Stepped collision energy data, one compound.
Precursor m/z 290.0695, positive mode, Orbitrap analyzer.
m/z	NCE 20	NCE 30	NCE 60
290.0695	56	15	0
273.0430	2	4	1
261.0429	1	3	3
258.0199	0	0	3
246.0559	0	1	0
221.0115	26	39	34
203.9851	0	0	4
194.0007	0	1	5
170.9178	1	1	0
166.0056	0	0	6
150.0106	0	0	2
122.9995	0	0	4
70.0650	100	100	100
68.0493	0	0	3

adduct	[M+H]+
fragments	221.0115 C10H6ClN2O2+; 70.0650 C4H8N+
formula	C14H12ClN3O2
smiles	O=c1nc(C2CCCN2)[nH]c2c1oc1ccc(Cl)cc12
